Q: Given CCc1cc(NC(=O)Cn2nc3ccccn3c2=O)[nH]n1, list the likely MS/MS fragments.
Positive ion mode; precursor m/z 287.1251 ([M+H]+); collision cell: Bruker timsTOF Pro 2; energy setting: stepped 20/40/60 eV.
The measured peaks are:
m/z 78.034/64 [C5H4N+]  95.061/30 [C5H7N2+]  112.088/22 [C5H10N3+]  122.072/38 [C6H8N3+]  138.067/24 [C6H8N3O+]  148.051/100 [C7H6N3O+]  193.073/50 [C8H9N4O2+]  287.126/26 [C13H15N6O2+].
CCS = 168.3
